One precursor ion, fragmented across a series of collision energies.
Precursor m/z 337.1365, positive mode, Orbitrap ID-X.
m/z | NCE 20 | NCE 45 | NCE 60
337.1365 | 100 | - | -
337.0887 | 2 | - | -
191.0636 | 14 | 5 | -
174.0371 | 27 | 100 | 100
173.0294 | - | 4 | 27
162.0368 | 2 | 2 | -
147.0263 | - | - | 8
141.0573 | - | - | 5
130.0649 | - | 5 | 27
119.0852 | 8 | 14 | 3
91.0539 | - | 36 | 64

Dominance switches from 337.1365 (C20H21N2OS+) to 174.0371 (C10H8NS+) across the collision energy range.
Determine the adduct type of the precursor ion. [M+H]+. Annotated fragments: 191.0636 C10H11N2S+; 174.0371 C10H8NS+; 173.0294 C10H7NS+; 130.0649 C9H8N+; 119.0852 C9H11+; 91.0539 C7H7+. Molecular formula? C20H20N2OS. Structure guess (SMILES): c1ccccc1C(CC)C(=O)NCc1cccnc1-c1ccsc1.
